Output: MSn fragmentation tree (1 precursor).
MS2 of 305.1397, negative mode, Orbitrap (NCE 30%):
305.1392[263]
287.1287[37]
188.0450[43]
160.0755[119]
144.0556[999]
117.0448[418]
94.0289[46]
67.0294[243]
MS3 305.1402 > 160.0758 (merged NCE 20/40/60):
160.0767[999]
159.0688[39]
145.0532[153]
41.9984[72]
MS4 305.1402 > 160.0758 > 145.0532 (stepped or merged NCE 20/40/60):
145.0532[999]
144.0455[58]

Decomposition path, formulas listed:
C18H17N4O- -(C8H7N3)-> C10H10NO- -(CH3)-> C9H7NO-
ADDUCT: [M-H]-
FORMULA: C18H18N4O
NAME: N-mesityl-6-(1H-pyrazol-1-yl)nicotinamide
SMILES: Cc1cc(C)c(NC(=O)c2ccc(-n3cccn3)nc2)c(C)c1
